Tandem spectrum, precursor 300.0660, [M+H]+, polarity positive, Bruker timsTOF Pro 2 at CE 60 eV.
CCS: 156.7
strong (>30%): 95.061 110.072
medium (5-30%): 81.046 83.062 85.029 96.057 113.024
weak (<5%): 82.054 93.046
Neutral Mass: 299.0576
Formula: C11H13N3O5S
Groups: ester; methoxy; sulfonamide; furan; pyrazole
Smiles: c1cc(C(=O)OC)oc1S(=O)(=O)NCc1ccnn1C
